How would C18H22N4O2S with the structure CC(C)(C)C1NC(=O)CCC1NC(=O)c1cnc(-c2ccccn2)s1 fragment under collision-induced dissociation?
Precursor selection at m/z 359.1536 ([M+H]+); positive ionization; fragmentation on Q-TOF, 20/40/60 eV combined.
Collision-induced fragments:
over 30%: 161.0177 [C8H5N2S+],189.0126 [C9H5N2OS+],359.1546 [C18H23N4O2S+] | 5 to 30%: 163.0331 [C8H7N2S+],206.0389 [C9H8N3OS+] | up to 5%: 105.0454,134.0066
